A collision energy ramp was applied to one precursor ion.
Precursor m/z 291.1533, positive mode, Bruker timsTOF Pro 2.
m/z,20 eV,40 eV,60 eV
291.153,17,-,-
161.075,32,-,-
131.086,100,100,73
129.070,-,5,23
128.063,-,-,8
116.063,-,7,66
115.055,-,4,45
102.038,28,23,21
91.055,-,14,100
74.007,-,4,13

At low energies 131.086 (C10H11+) dominates the spectrum; 91.055 (C7H7+) does so at high energies.
What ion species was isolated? [M+H]+. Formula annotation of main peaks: 161.075 C6H13N2OS+, 131.086 C10H11+, 129.070 C10H9+, 116.063 C9H8+, 115.055 C9H7+, 102.038 C4H8NS+, 91.055 C7H7+, 74.007 C2H4NS+. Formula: C16H22N2OS. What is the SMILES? Cc1cccc2c1CCC2NC(=O)CC1CSCCN1.
